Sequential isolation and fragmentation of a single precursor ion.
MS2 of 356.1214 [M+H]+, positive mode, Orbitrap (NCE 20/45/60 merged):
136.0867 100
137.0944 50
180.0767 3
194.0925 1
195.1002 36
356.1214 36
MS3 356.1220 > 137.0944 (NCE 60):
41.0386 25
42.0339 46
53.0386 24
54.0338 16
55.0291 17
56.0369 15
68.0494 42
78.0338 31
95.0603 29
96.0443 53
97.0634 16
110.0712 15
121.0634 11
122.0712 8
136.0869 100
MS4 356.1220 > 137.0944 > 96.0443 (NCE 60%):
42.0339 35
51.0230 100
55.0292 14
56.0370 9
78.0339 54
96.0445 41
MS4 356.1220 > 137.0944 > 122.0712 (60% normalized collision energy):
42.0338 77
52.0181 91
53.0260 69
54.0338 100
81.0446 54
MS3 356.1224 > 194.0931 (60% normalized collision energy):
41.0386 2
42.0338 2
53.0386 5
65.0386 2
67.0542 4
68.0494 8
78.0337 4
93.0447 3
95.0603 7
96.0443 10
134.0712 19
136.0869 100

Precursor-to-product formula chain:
C16H17F3N3O3+ -(C9H6F3O3)-> C7H11N3+ -(CH3)-> C6H8N3+
- State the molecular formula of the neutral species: C16H16F3N3O3
- Compound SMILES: FC(F)(F)c1cccc(OCc2nnc3n2CC(C(=O)OC)CC3)c1
